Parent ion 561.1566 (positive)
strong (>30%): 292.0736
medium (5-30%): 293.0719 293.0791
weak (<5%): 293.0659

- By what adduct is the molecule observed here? [2M+Na]+
- Formula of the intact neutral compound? C11H15N3O3S
- Instrument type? Bruker timsTOF Pro 2
- Energy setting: 40 eV
- Collision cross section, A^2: 210.8
